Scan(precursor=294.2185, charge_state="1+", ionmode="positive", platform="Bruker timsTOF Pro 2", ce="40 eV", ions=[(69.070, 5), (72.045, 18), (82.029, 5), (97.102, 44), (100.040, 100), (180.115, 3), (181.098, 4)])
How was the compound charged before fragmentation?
[M+H]+
Which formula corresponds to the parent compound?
C16H27N3O2
Please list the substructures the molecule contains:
amide
Compound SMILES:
CC1CCCCC1NC(=O)CCc1nc(C(C)(C)C)no1
